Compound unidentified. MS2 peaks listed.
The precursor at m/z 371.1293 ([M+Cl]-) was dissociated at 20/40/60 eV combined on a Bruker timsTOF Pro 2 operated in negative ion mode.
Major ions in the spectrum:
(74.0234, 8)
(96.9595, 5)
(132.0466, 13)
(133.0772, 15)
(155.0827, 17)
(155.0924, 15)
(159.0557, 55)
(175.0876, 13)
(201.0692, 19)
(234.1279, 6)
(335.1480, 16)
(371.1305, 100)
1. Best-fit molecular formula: C16H21FN4O3
2. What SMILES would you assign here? CN1C(=O)COC(C(=O)NCC2CC(F)CN2)C1c1cccnc1
